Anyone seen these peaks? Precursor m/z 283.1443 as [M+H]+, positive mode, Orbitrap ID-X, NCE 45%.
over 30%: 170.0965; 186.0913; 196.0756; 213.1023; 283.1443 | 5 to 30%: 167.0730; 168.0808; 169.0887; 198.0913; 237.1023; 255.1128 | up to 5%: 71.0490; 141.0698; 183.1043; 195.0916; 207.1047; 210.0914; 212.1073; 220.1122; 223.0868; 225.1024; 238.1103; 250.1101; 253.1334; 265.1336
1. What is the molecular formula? C17H18N2O2
2. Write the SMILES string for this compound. Cc1cccc(-c2cncc(C(=O)NC3CCOC3)c2)c1
